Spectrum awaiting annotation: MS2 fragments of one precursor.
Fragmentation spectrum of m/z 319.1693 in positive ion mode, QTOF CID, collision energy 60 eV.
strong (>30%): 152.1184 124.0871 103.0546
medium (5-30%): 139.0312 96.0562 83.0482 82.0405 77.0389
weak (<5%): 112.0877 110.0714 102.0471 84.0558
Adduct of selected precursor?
[M+H]+
Uncharged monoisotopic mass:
318.1611
Which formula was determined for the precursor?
C17H24ClN4+
For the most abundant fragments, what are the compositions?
152.1184 C8H14N3+; 139.0312 C8H8Cl+; 124.0871 C6H10N3+; 103.0546 C8H7+; 96.0562 C4H6N3+; 83.0482 C3H5N3+; 82.0405 C3H4N3+; 77.0389 C6H5+
Composition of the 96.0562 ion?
C4H6N3+
What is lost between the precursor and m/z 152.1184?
C9H10ClN
Indicative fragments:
77.0389 = phenyl
What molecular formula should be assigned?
C17H23ClN4
Compute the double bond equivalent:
8
Substructures:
tertiary amine, benzene ring, piperidine, aryl chloride
Predicted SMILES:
CCn1cnnc1C1CCCN(C(C)c2cccc(Cl)c2)C1
